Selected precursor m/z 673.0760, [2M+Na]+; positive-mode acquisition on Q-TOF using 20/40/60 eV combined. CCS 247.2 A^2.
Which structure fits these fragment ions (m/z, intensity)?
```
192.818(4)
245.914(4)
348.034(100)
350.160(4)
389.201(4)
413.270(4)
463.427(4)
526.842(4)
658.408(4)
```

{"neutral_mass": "325.0442", "formula": "C14H15NO4S2", "fragments": "348.034 C14H15NNaO4S2+"}
